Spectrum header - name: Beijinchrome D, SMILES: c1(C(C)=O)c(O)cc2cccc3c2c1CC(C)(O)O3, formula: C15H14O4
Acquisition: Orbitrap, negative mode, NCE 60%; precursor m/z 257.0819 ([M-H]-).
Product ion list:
(158.0372;15) C10H6O2-
(172.0529;22) C11H8O2-
(173.0605;100) C11H9O2-
(196.0523;17) C13H8O2-
(197.0602;36) C13H9O2-
(210.0679;20) C14H10O2-
(238.0626;37)
(239.0703;53) C15H11O3-
